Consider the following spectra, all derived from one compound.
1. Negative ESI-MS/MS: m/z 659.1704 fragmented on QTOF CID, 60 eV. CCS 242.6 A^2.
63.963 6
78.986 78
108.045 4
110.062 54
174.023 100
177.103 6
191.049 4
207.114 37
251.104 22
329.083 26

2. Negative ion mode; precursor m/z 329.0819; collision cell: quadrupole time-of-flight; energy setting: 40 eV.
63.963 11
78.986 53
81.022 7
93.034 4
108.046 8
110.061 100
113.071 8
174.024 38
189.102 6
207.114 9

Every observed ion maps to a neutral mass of 330.0888 from 659.1704 as [2M-H]-, 330.0892 from 329.0819 as [M-H]-.
What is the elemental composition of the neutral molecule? C13H18N2O6S
Major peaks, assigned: from the [M-H]- precursor, 207.114 C11H15N2O2-, 174.024 C6H8NO3S-, 110.061 C6H8NO-, 78.986 CH3O2S-, 63.963 O2S-
Structure, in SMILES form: Cc1oc(CNC(=O)C2CCCN2S(C)(=O)=O)cc1C(=O)O
